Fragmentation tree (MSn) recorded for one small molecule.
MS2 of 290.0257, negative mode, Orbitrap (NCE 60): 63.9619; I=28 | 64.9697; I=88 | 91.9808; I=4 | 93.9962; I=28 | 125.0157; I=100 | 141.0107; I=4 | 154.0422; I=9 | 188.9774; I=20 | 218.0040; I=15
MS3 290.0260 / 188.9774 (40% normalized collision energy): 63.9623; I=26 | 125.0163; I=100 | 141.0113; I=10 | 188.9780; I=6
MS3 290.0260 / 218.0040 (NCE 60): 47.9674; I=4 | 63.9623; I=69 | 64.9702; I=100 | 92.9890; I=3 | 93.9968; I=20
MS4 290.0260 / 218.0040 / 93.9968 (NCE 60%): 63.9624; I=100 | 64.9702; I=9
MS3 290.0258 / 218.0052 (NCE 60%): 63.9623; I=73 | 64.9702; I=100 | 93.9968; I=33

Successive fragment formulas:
C11H13ClNO4S-, minus C4H7NO2 gives C7H6ClO2S-
C11H13ClNO4S-, minus C3H4O2 gives C8H9ClNO2S-, minus C7H5Cl gives CH4NO2S-
Ion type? [M-H]-
Provide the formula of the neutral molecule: C11H14ClNO4S
Deduced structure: Cc1ccc(Cl)cc1S(=O)(=O)N(C)C(C)C(=O)O
